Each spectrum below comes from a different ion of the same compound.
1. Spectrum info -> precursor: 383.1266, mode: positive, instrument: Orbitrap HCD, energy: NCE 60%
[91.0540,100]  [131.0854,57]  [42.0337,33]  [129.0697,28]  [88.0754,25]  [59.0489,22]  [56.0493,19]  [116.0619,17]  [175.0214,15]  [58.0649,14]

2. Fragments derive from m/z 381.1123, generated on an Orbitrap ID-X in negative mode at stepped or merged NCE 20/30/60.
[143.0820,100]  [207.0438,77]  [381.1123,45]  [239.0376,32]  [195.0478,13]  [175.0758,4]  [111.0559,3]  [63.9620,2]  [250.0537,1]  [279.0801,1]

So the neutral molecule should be 382.1193 from 383.1266 as [M+H]+; 382.1196 from 381.1123 as [M-H]-.
1. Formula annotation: C17H22N2O6S
2. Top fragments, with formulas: from the [M+H]+ precursor, 131.0854 C10H11+, 129.0697 C10H9+, 91.0540 C7H7+, 88.0754 C4H10NO+, 42.0337 C2H4N+
3. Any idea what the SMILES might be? COCCN1CN(S(=O)(=O)c2cc(C(=O)O)cc3c2CCCC3)CC1=O
